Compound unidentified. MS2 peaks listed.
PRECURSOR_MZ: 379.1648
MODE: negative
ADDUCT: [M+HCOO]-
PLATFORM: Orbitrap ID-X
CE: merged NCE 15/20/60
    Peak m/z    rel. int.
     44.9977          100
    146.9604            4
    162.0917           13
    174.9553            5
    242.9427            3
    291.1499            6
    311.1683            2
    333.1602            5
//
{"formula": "C21H22N2O2", "smiles": "CC(=O)N1C=Cc2ccccc2C1CC(=O)NC(C)c1ccccc1"}
